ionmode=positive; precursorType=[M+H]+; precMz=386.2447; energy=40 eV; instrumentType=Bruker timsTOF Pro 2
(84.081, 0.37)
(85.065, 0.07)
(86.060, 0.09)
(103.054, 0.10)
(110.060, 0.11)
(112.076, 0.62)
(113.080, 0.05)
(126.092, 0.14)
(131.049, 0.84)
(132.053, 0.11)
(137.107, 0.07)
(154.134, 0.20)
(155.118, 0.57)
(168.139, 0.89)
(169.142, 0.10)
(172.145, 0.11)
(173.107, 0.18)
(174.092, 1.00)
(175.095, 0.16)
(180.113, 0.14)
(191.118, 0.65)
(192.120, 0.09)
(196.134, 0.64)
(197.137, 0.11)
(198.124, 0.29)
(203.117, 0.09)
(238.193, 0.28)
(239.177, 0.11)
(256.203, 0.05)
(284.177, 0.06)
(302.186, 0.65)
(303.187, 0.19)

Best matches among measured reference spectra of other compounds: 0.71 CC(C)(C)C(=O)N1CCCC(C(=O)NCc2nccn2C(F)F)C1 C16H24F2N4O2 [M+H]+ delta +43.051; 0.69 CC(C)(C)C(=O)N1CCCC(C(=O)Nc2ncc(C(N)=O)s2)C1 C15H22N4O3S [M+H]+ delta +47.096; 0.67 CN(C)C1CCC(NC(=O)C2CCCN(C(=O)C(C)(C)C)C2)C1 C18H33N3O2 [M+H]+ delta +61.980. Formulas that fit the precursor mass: C22H31N3O3 (+2.3 ppm), C19H35ClF3NO (+3.9 ppm), C17H37FNO5P (-5.0 ppm), C18H37ClFNO4 (-5.4 ppm); 44 CHNOPSFCl formulas within 10 ppm. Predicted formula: C22H31N3O3. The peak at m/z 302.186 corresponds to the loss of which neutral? C5H8O. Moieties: amide; lactam; benzene ring; piperidine. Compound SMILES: CC(C)(C)C(=O)N1CCCC(C(=O)N2CCNC(=O)CC2c2ccccc2)C1.
